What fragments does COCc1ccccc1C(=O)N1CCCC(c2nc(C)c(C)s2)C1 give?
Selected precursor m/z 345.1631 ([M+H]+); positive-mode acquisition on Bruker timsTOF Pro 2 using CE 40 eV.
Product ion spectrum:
91.054=0.20 [C7H7+]
119.050=0.43 [C8H7O+]
126.038=0.07 [C6H8NS+]
146.061=0.13 [C9H8NO+]
149.060=1.00 [C9H9O2+]
165.061=0.02 [C9H11NS+]
180.085=0.17 [C10H14NS+]
186.092=0.03 [C12H12NO+]
313.137=0.15 [C18H21N2OS+]
CCS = 172.3
